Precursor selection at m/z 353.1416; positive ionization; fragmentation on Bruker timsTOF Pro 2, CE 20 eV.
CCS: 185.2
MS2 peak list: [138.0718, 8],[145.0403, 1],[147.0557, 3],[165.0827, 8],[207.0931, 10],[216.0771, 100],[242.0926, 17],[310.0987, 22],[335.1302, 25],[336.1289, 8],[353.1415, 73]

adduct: [M+H]+
formula: C19H17FN4O2
smiles: O=C(c1nc2ccccc2c(=O)[nH]1)N1CCN(c2ccccc2F)CC1
name: 2-[4-(2-fluorophenyl)piperazine-1-carbonyl]-3,4-dihydroquinazolin-4-one
